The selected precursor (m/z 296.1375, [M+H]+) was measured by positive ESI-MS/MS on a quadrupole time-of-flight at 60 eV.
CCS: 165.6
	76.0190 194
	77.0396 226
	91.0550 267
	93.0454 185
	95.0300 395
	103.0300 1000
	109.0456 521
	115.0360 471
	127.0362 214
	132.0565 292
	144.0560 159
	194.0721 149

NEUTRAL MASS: 295.1296
FORMULA: C15H16F3N3
FRAGMENTS: 132.0565 C7H6N3+; 127.0362 C7H5F2+; 115.0360 C6H5F2+; 109.0456 C7H6F+; 103.0300 C6H3N2+; 95.0300 C6H4F+; 91.0550 C7H7+; 77.0396 C6H5+
SMILES: N#Cc1cccc(N2CCC(C(F)(F)F)C3(CCC3)C2)n1
